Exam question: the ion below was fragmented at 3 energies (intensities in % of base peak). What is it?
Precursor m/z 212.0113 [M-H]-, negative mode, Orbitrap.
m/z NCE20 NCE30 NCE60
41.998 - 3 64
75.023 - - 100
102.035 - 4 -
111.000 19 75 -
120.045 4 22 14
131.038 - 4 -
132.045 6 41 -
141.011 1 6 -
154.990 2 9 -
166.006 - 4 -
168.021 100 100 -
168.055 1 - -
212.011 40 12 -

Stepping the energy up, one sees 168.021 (C8H7ClNO-) lose its lead to 75.023 (C6H3-).
Q: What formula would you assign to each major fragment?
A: 168.021 C8H7ClNO-, 132.045 C8H6NO-, 120.045 C7H6NO-, 111.000 C6H4Cl-, 75.023 C6H3-, 41.998 CNO-
Q: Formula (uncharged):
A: C9H8ClNO3
Q: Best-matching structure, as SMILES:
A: O=C(O)CNC(=O)c1cccc(Cl)c1
